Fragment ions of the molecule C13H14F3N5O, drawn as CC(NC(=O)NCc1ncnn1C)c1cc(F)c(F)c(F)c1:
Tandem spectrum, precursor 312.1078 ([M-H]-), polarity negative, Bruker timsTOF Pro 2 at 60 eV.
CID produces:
111.005:100 [C6HF2-]
131.011:43 [C6H2F3-]
90.999:14 [C6F-]
185.011:3
120.031:3 [C4H2N5-]
82.041:3 [C3H4N3-]
Collision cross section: 167.4
